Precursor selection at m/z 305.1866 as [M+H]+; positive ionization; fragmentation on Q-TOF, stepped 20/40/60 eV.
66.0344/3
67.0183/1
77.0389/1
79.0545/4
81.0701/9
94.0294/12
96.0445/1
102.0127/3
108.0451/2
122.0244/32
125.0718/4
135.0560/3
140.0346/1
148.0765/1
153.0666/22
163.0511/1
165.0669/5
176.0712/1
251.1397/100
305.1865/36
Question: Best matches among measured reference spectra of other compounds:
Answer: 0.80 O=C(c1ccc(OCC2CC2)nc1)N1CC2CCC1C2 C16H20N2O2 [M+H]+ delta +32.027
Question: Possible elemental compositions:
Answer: C17H24N2O3 (+2.1 ppm), C15H29O4P (-3.4 ppm), C12H25ClN6O (+4.9 ppm), C15H21FN6 (-6.1 ppm), C14H28N2O3S (-9.0 ppm); 15 CHNOPSFCl formulas within 10 ppm
Question: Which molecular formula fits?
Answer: C17H24N2O3
Question: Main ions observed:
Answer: 251.1397 C13H19N2O3+, 165.0669 C8H9N2O2+, 153.0666 C7H9N2O2+, 125.0718 C6H9N2O+, 122.0244 C6H4NO2+, 94.0294 C5H4NO+, 81.0701 C6H9+, 79.0545 C6H7+
Question: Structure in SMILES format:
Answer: CN(CC1CCCCO1)C(=O)c1ccnc(OC2CCC2)c1
Question: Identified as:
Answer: 2-cyclobutoxy-N-methyl-N-[(oxan-2-yl)methyl]pyridine-4-carboxamide
